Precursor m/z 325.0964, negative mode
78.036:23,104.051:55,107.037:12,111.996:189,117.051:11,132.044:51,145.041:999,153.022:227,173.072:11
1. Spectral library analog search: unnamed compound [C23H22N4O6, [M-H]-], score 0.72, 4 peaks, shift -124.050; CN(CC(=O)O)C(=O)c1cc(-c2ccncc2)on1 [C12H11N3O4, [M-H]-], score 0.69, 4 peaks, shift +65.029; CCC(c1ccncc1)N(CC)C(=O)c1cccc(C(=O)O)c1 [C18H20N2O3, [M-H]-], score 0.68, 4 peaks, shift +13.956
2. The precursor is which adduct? [M-H]-
3. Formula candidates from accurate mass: C15H19ClN2O4 (+1.0 ppm), C14H19N2O5P (+1.6 ppm), C13H15F5N2O2 (-5.2 ppm), C16H22O3S2 (+8.1 ppm), C13H18ClF3N2O2 (+8.5 ppm); 63 CHNOPSFCl formulas within 10 ppm
4. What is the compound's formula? C15H19ClN2O4
5. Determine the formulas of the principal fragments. 153.022 C7H6ClN2-, 145.041 C8H5N2O-, 111.996 C5H3ClN-
6. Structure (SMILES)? CCOC1CC(NC(=O)c2ccncc2Cl)(C(=O)O)C1(C)C
7. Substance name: 1-(3-chloropyridine-4-amido)-3-ethoxy-2,2-dimethylcyclobutane-1-carboxylic acid
8. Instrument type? Bruker timsTOF Pro 2
9. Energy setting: 40 eV
10. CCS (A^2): 177.4
